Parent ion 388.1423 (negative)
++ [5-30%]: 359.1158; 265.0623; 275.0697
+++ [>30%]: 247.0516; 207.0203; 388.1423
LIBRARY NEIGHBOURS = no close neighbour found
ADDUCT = [M-H]-
CANDIDATE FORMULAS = C15H25Cl2N7O (-0.5 ppm), C11H28N5O6PS (-0.6 ppm), C18H20FN5O4 (-0.9 ppm); 53 CHNOPSFCl formulas within 5 ppm
FORMULA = C18H20FN5O4
FRAGMENTS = 359.1158 C17H16FN4O4-; 207.0203 C12H3N2O2-
CLASS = Diazanaphthalenes / Naphthyridines
NAME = Gemifloxacin
SMILES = CON=C1CN(c2nc3c(cc2F)c(=O)c(C(=O)O)cn3C2CC2)CC1CN
INSTRUMENT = Orbitrap ID-X
COLLISION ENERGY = NCE 20%
